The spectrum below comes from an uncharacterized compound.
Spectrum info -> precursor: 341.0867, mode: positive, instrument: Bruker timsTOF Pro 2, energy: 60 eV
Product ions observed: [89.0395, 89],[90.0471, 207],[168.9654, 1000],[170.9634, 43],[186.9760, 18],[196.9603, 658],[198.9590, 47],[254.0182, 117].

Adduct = [M+H]+
Precursor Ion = C15H22BrN2O2+
Neutral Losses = C4H9NO (morpholine) to 254.0182
Formula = C15H21BrN2O2
Rdbe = 6
Groups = amide, tertiary amine, benzene ring, morpholine, aryl bromide
Smiles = Cc1cc(Br)cc(C(=O)N(C)CCN2CCOCC2)c1
